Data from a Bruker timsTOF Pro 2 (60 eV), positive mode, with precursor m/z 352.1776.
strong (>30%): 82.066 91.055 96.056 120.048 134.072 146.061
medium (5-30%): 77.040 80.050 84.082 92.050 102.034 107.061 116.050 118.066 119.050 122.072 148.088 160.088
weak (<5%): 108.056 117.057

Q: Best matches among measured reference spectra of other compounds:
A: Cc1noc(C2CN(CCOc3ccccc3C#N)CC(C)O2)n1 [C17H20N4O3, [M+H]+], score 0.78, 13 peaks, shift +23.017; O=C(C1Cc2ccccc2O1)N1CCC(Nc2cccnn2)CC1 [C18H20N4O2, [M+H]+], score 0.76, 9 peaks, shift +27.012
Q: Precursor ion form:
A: [M+H]+
Q: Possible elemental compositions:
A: C19H21N5O2 (+2.3 ppm), C18H25NO6 (+6.1 ppm), C10H24F3N5O5 (-7.5 ppm), C16H22F5N3 (-8.7 ppm); 40 CHNOPSFCl formulas within 10 ppm
Q: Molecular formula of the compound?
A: C19H21N5O2
Q: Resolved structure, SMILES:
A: CC(Oc1ccccc1C#N)C(=O)N1CCC(Nc2cccnn2)CC1
